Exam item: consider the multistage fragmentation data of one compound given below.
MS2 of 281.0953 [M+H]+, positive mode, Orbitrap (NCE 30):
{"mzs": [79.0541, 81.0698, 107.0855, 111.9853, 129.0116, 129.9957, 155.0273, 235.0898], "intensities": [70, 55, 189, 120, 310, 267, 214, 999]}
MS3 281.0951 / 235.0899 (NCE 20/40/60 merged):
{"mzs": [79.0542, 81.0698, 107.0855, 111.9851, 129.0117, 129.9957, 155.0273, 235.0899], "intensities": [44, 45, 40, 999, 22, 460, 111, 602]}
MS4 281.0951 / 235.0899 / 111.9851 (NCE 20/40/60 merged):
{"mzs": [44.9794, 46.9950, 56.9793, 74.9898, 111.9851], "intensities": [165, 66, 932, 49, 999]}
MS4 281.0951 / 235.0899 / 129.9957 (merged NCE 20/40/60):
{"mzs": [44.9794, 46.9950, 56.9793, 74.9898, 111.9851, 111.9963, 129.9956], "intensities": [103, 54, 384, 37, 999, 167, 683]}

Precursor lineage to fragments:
C13H17N2O3S+, minus CH2O2 gives C12H15N2OS+, minus C8H13N gives C4H2NOS+
Assigned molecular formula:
C13H16N2O3S
Best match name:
1-(1,3-thiazole-4-carbonyl)-octahydro-1H-indole-2-carboxylic acid
Suggested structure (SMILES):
O=C(O)C1CC2CCCCC2N1C(=O)c1cscn1
